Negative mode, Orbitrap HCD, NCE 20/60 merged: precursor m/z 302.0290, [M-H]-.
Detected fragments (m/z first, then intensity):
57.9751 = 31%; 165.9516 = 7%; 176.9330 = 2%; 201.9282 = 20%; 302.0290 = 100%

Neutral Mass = 303.0364
Precursor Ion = C12H14Cl2N3S-
Fragments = 201.9282 C7H2Cl2NS-; 165.9516 C7HClNS-; 57.9751 CNS-
Formula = C12H15Cl2N3S
Rdbe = 6
Groups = tertiary amine; aniline nitrogen; benzene ring; piperazine; aryl chloride
Smiles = CN1CCN(C(=S)Nc2ccc(Cl)c(Cl)c2)CC1
